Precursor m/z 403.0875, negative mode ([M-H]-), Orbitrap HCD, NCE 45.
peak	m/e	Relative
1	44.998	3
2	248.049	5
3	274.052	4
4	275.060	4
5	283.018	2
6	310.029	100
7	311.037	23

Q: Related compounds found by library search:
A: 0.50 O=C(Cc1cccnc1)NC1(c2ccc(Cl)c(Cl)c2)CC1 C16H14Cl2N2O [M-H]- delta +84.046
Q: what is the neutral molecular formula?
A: C21H14ClFN6
Q: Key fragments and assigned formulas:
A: 310.029 C15H6ClFN5-, 274.052 C15H5FN5-
Q: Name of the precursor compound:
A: Tpl2 Kinase Inhibitor
Q: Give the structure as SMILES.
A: N#Cc1cnc2cnc(NCc3cccnc3)cc2c1Nc1ccc(F)c(Cl)c1
